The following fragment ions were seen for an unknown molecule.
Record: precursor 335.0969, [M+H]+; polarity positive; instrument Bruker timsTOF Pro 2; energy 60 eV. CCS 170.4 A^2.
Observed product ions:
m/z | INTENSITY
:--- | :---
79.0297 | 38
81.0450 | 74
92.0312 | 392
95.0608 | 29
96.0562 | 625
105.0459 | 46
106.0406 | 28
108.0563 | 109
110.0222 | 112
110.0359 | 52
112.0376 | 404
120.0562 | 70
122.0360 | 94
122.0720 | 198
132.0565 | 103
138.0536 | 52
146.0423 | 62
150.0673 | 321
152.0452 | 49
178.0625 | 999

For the [M+H]+ case the neutral comes to 335.0969 - 1.0073 = 334.0896 Da.
Taking C12H13F3N4O4 from the 89 candidates at 10 ppm (+2.2 ppm error, RDBE 7).
Major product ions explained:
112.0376 C3H5F3N+, loss of C9H9N3O4
110.0222 C3H3F3N+, loss of C9H11N3O4
96.0562 C4H6N3+, loss of C8H8F3NO4
92.0312 C3H4F2N+, loss of C9H10FN3O4
81.0450 C4H5N2+, loss of C8H9F3N2O4
Fragment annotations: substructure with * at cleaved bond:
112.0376 *CN(*)CC(F)(F)F
110.0222 *CN(*)CC(F)(F)F
96.0562 *Cn1ccc(N*)n1
81.0450 *Cn1ccc(*)n1
Best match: O=C(O)Cn1ccc(NC(=O)C2CC(=O)N(CC(F)(F)F)C2)n1 [C12H13F3N4O4]
